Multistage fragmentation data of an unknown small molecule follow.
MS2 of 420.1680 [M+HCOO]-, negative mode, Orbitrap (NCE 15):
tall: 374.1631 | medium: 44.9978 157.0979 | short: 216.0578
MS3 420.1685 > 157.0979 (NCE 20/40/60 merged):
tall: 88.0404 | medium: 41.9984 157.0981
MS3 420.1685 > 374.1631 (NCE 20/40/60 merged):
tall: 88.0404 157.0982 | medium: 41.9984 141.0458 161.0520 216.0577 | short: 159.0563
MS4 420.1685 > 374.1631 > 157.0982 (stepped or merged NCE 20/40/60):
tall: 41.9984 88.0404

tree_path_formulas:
C19H23FN5O5- -(C12H10FN3O3)-> C7H13N2O2-
C19H23FN5O5- -(CH2O2)-> C18H21FN5O3- -(C11H8FN3O)-> C7H13N2O2-
FORMULA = C18H22FN5O3
NAME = N-{[3-fluoro-4-(1H-imidazol-1-yl)phenyl]methyl}-4-(2-methoxyacetyl)piperazine-1-carboxamide
SMILES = COCC(=O)N1CCN(C(=O)NCc2ccc(-n3ccnc3)c(F)c2)CC1
